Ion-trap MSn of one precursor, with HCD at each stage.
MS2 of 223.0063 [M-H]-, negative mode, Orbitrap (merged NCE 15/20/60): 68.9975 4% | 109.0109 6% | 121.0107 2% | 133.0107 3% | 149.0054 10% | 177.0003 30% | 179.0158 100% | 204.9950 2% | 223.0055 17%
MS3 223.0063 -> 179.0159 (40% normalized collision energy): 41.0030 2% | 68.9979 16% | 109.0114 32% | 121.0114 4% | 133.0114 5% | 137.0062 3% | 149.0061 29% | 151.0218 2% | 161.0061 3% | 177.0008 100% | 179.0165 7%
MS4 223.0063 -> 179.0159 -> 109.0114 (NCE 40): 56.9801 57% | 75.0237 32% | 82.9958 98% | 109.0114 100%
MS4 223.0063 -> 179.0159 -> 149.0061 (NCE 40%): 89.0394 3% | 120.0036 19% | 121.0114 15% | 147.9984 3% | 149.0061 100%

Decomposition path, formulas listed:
C10H7O4S- -(CO2)-> C9H7O2S- -(CH2O)-> C8H5OS-
formula: C10H8O4S
smiles: O=C(O)C(O)c1ccc(O)c2ccsc12
